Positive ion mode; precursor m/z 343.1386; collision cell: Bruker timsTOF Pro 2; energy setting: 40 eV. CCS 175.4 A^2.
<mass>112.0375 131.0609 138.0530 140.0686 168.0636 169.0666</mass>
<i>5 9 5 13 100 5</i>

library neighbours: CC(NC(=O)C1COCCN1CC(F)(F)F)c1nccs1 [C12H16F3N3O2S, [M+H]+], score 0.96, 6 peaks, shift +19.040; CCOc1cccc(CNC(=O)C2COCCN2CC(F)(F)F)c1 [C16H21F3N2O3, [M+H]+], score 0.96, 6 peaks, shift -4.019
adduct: [M+H]+
neutral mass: 342.1304
candidate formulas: C14H22ClF3N2O2 (-2.5 ppm), C15H17F3N4O2 (+2.8 ppm), C9H20ClFN8O3 (-5.2 ppm), C10H18N10O2S (-6.3 ppm); 67 CHNOPSFCl formulas within 10 ppm
formula: C15H17F3N4O2
smiles: c1(CNC(=O)C2COCCN2CC(F)(F)F)nc2ccccc2[nH]1
